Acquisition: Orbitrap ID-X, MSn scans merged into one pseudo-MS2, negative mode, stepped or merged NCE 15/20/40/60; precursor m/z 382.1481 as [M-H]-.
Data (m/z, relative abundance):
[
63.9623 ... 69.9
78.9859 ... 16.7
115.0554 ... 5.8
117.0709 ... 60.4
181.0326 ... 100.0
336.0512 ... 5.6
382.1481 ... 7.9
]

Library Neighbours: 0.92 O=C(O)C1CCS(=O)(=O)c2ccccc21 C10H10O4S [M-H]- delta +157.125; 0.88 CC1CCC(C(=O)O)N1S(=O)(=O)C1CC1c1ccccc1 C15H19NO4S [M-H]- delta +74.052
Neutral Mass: 383.1555
Candidate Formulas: C22H25NO3S (-0.4 ppm), C20H19F2N5O (-1.0 ppm), C10H25F4N7S2 (+1.2 ppm), C15H19F6N5 (+2.4 ppm), C15H22FN7O2S (+3.7 ppm); 41 CHNOPSFCl formulas within 5 ppm
Formula: C22H25NO3S
Fragments: 181.0326 C9H9O2S-, 117.0709 C9H9-, 115.0554 C9H7-, 78.9859 CH3O2S-, 63.9623 O2S-
Name: N-[1-(3-methylphenyl)cyclopentyl]-1,1-dioxo-3,4-dihydro-2H-1lambda6-benzothiopyran-4-carboxamide
Smiles: Cc1cccc(C2(NC(=O)C3CCS(=O)(=O)c4ccccc43)CCCC2)c1
